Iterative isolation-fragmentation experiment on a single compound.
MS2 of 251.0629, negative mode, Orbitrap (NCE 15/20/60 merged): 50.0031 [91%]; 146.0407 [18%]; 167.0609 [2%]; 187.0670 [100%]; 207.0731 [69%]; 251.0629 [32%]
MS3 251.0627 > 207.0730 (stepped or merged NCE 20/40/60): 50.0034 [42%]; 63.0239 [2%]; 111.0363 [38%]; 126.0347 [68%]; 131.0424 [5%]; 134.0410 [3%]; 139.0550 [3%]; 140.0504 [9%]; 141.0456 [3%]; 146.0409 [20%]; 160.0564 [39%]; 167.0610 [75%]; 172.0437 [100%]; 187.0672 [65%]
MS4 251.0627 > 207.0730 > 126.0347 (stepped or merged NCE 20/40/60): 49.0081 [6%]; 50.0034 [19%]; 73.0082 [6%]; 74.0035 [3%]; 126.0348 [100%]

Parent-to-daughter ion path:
C12H9F2N2O2- -(CO2)-> C11H9F2N2-
Which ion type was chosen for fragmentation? [M-H]-
Chemical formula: C12H10F2N2O2
Identify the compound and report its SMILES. Cc1nn(-c2ccccc2)c(C(F)F)c1C(=O)O
